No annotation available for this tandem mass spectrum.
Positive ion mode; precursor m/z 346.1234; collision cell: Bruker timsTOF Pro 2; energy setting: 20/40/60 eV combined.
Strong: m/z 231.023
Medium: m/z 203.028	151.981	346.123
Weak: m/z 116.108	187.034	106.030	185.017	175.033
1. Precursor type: [M+H]+
2. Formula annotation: C17H19N3O3S
3. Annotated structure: O=C(Nc1ccsc1C(=O)N1CC(C)OC(C)C1)c1ccncc1
